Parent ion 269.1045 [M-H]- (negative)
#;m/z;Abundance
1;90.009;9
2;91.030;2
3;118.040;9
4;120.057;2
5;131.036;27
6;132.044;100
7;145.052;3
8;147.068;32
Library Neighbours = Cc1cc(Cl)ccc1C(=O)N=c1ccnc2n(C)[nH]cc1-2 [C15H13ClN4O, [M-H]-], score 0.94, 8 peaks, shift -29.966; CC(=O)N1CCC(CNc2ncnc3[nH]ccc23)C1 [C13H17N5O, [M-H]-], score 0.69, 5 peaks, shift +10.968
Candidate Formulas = C14H14N4O2 (+0.4 ppm), C14H22OS2 (+2.1 ppm), C11H18ClF3N2 (+2.6 ppm), C12H19N2O3P (-5.7 ppm), C12H13F3N4 (+9.4 ppm); 23 CHNOPSFCl formulas within 10 ppm
Formula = C14H14N4O2
Fragments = 147.068 C7H7N4-, 131.036 C6H3N4-, 118.040 C6H4N3-
Name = 2,5-dimethyl-N-{1-methyl-1H,2H,4H-pyrazolo[3,4-b]pyridin-4-ylidene}furan-3-carboxamide
Smiles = Cc1cc(C(=O)N=c2ccnc3n(C)[nH]cc2-3)c(C)o1
Instrument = Bruker timsTOF Pro 2
Collision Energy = 60 eV
Ccs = 175.9
